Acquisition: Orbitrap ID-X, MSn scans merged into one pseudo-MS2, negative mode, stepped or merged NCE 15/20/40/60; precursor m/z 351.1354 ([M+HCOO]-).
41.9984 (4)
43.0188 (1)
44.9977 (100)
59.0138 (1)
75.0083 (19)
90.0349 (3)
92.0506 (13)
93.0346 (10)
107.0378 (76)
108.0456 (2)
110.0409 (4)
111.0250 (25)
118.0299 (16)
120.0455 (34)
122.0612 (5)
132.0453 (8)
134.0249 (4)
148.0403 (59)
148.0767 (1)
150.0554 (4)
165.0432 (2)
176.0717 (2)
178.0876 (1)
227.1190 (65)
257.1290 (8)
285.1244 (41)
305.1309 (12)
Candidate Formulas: C13H23ClF4O (-0.5 ppm), C12H18N8S (-1.0 ppm), C11H19F5N2O2 (+1.7 ppm), C16H19FN2O3 (-2.5 ppm), C14H19ClN6 (+4.0 ppm); 19 CHNOPSFCl formulas within 5 ppm
Formula: C16H19FN2O3
Smiles: Cn1cccc1C(O)CCNC(=O)COc1ccccc1F
